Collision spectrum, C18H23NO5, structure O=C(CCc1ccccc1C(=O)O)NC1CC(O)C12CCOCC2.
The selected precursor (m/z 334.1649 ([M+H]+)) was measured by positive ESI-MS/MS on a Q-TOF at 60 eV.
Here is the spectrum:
STRONG | 103.055, 131.050
MEDIUM | 77.040, 91.055, 105.070, 130.066, 135.045, 158.060, 159.045
WEAK | 79.055, 93.071, 97.066, 102.047, 133.066, 148.077, 149.060
